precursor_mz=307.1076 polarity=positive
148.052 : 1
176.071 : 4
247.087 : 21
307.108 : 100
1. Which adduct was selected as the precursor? [M+H]+
2. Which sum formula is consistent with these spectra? C18H14N2O3
3. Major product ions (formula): 247.087 C16H11N2O+
4. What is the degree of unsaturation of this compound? 13
5. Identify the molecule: methyl (3-phenyl-1H-[1]benzofuro[3,2-c]pyrazol-1-yl)acetate
6. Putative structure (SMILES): COC(=O)Cn1nc(-c2ccccc2)c2oc3ccccc3c21
7. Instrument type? Orbitrap ID-X
8. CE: NCE 20
